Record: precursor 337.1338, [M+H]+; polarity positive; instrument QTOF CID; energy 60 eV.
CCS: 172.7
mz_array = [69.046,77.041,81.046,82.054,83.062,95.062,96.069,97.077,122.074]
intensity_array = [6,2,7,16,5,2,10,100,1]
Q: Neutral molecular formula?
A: C15H20N4O3S
Q: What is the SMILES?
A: COc1ccccc1S(=O)(=O)N1CCN(C)C(c2ncc[nH]2)C1
Q: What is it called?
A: 2-(1H-imidazol-2-yl)-4-(2-methoxybenzenesulfonyl)-1-methylpiperazine
